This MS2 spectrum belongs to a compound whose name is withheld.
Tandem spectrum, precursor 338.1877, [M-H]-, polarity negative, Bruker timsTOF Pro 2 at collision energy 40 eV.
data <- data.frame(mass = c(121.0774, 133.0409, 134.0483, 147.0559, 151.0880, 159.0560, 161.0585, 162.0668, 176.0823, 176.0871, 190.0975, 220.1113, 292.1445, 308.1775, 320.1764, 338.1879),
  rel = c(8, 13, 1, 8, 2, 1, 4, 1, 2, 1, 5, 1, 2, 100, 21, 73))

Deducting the [M-H]- adduct from the precursor gives 338.1877 + 1.0073 = 339.1950 Da.
Formula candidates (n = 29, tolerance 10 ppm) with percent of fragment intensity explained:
C11H27FN7O2P +0.6 ppm, 88%
C20H25N3O2 +0.9 ppm, 93%
C10H23F2N9O2 +2.1 ppm, 82%
C15H25F4N3O +4.7 ppm, 89%
Selected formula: C20H25N3O2 (error +0.9 ppm, RDBE 10).
Product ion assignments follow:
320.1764 C20H22N3O-, loss of water (H2O)
308.1775 C19H22N3O-, loss of formaldehyde (CH2O)
190.0975 C10H12N3O-, loss of C10H12O
147.0559 C8H7N2O-, loss of C12H17NO
133.0409 C7H5N2O-, loss of C13H19NO
121.0774 C7H9N2-, loss of C13H15NO2
Result: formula C20H25N3O2, SMILES Cc1cccc(C2CCN(C(=O)c3c[nH]nc3C3CCOCC3)C2)c1
